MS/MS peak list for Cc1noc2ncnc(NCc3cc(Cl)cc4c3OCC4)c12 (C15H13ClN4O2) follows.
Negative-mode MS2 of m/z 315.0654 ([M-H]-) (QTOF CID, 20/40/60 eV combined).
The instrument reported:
picco 147.032 int. 0.07 [C6H3N4O-]
picco 148.040 int. 0.47
picco 149.047 int. 0.09 [C6H5N4O-]
picco 161.047 int. 0.12 [C7H5N4O-]
picco 288.055 int. 0.14 [C14H11ClN3O2-]
picco 315.066 int. 1.00 [C15H12ClN4O2-]
CCS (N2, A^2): 175.8
